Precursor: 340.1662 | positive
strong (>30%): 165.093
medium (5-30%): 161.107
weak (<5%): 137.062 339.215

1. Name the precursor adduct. [M+H]+
2. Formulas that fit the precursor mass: C10H23FN7O3P (+1.5 ppm), C19H21N3O3 (+1.9 ppm), C13H26ClN3O5 (+8.3 ppm), C12H26N3O6P (+8.8 ppm); 44 CHNOPSFCl formulas within 10 ppm
3. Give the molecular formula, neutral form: C19H21N3O3
4. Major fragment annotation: 165.093 C10H13O2+
5. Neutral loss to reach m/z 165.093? C9H9N3O
6. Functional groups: amide, methoxy, benzene ring, pyrazole
7. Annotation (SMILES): CCOc1cc(CNC(=O)Cn2ncc3ccccc32)ccc1OC
8. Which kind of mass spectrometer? Bruker timsTOF Pro 2
9. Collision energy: 20 eV
10. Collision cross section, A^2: 190.2
